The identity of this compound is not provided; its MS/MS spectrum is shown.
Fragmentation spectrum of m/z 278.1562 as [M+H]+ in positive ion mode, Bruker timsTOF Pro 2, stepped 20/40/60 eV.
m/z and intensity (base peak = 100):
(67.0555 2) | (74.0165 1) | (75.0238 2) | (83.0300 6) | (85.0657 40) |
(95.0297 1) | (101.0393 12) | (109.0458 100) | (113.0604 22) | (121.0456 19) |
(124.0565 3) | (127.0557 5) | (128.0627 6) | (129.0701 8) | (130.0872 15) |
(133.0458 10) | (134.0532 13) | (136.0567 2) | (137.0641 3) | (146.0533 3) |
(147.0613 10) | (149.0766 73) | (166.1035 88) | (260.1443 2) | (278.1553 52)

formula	C16H20FNO2
smiles	O=C(NCC1(c2cccc(F)c2)CC1)C1CCOCC1
